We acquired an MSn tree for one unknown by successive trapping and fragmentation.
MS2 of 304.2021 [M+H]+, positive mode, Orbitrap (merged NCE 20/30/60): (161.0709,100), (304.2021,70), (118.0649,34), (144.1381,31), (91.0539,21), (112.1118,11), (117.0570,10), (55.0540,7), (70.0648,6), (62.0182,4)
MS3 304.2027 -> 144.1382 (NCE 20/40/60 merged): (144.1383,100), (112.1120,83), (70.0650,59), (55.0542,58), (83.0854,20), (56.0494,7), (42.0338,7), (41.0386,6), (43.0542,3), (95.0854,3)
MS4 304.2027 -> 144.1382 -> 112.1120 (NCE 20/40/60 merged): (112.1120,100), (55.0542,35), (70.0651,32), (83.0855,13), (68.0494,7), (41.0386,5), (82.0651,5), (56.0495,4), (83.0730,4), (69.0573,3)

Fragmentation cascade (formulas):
C17H26N3O2+ -(C9H8N2O)-> C8H18NO+ -(CH4O)-> C7H14N+
Molecular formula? C17H25N3O2. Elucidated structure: COC1CCN(C(=O)Nc2cccc(C3CC3)n2)CC1(C)C.
